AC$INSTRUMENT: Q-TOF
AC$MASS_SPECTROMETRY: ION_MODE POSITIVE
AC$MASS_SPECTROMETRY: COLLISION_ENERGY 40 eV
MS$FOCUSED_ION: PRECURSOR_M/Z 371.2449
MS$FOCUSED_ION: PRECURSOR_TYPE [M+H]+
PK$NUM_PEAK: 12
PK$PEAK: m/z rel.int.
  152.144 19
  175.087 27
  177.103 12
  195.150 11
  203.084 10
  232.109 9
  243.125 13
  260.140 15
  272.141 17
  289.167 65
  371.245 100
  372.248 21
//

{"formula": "C21H30N4O2", "smiles": "O=C(NC1CCN(CC2CCCC2)C1)c1cccc(C(=O)N2CCCC2)n1"}
